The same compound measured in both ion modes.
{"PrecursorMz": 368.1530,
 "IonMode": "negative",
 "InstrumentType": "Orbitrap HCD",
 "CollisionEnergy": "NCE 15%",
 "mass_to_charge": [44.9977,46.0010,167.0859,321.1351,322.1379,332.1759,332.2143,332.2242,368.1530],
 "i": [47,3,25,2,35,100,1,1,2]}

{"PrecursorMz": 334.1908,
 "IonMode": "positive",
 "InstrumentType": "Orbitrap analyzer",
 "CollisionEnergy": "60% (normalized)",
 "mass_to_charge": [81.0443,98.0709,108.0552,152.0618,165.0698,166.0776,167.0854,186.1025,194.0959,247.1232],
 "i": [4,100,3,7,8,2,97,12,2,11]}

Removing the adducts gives 333.1836 from 368.1530 as [M+Cl]-, 333.1835 from 334.1908 as [M+H]+.
{"formula": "C21H23N3O", "fragments": "from the [M+Cl]- precursor, 332.1759 C21H22N3O-, 167.0859 C13H11-", "smiles": "Cc1cc(NC(=O)C(c2ccccc2)c2ccccc2)n(C(C)C)n1"}
